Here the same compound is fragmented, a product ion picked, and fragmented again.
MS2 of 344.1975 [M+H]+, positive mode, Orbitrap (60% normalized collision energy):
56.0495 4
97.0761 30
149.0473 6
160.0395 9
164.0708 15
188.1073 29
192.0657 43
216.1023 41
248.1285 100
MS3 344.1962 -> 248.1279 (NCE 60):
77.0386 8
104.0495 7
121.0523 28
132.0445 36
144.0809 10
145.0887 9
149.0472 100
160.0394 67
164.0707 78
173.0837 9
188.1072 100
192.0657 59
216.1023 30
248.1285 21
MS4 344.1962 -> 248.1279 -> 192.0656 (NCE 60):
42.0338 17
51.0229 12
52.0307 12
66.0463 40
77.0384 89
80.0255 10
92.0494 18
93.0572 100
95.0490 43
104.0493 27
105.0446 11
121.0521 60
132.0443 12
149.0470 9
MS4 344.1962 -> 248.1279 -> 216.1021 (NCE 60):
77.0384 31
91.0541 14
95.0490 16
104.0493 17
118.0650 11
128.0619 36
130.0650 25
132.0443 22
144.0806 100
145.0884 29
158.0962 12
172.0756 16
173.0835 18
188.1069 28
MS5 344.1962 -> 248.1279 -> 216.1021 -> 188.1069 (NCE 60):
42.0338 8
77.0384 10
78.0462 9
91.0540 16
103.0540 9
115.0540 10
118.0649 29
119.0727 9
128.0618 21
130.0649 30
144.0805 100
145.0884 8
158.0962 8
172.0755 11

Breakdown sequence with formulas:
C19H26N3O3+ -(C5H8N2)-> C14H18NO3+ -(C4H8)-> C10H10NO3+
C19H26N3O3+ -(C5H8N2)-> C14H18NO3+ -(CH4O)-> C13H14NO2+ -(CO)-> C12H14NO+
Formula: C19H25N3O3
Smiles: COC(=O)C1=C(C)NC2=C(C(=O)CC(C)(C)C2)C1c1cnn(C)c1C
